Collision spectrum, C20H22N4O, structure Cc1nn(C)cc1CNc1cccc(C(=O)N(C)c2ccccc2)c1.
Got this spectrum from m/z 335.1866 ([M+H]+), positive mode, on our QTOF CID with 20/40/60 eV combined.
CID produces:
+++ (above 30% of base peak) | 109.0766 [C6H9N2+], 228.1147 [C13H14N3O+]
++ (5-30%) | 97.0767 [C5H9N2+], 132.0452 [C8H6NO+], 239.1191 [C15H15N2O+], 335.1874 [C20H23N4O+]
+ (below 5%) | 134.0609 [C8H8NO+], 200.1190 [C12H14N3+]
CCS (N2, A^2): 178.0
